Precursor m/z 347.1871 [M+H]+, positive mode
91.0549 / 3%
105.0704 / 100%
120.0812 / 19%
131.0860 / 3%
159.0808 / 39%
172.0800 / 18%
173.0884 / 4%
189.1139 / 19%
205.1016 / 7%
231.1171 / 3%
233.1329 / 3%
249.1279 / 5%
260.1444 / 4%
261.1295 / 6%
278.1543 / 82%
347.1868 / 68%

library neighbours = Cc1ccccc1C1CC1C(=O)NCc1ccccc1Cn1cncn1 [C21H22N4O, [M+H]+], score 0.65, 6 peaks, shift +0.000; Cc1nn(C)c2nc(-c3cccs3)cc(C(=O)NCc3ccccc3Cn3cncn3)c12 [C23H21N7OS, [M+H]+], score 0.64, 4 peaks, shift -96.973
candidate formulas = C21H22N4O (+1.3 ppm), C17H27FO6 (+1.9 ppm), C17H28ClFN2O2 (-7.3 ppm), C19H32Cl2O (-9.2 ppm); 44 CHNOPSFCl formulas within 10 ppm
formula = C21H22N4O
fragments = 278.1543 C19H20NO+; 261.1295 C19H17O+; 260.1444 C19H18N+; 249.1279 C18H17O+; 189.1139 C10H13N4+; 159.0808 C11H11O+; 120.0812 C8H10N+; 105.0704 C8H9+
diagnostic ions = 91.0549 = benzyl/tropylium
name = 2-(2-methylphenyl)-N-({3-[(1H-1,2,4-triazol-1-yl)methyl]phenyl}methyl)cyclopropane-1-carboxamide
smiles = Cc1ccccc1C1CC1C(=O)NCc1cccc(Cn2cncn2)c1
instrument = Bruker timsTOF Pro 2
collision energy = 20 eV
ccs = 181.8
